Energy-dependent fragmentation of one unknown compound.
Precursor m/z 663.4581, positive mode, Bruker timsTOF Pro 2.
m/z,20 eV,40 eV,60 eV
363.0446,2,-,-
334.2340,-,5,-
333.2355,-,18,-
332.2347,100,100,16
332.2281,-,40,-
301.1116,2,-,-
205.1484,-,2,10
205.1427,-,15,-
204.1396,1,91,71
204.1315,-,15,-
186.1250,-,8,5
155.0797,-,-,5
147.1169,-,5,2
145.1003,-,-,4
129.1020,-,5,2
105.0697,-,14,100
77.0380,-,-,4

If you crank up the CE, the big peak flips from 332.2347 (C19H30N3O2+) to 105.0697 (C8H9+).
ADDUCT	[2M+H]+
FRAGMENTS	332.2347 C19H30N3O2+, 204.1396 C13H18NO+, 105.0697 C8H9+
FORMULA	C19H29N3O2
SMILES	CCC(Cc1ccc(C)cc1)N(C)C(=O)NC1CCC(=O)N(C)C1
